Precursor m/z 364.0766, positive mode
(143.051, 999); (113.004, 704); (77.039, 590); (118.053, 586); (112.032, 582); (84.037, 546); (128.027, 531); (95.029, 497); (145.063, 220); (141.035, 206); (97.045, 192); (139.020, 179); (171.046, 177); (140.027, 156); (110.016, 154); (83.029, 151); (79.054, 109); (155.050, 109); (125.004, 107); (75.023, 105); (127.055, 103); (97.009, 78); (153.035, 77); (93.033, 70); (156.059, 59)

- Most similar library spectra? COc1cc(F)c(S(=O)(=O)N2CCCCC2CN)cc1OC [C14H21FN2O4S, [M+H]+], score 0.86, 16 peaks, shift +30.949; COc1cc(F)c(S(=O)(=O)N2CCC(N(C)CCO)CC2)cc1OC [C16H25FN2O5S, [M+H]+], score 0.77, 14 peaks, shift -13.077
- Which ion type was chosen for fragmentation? [M+H]+
- Empirical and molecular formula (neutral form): C16H14FN3O4S
- Best-matching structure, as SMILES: COc1cc(F)c(S(=O)(=O)Nc2cnc3ccccc3n2)cc1OC
- MS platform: Bruker timsTOF Pro 2
- Which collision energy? 60 eV
- Collision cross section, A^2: 180.8
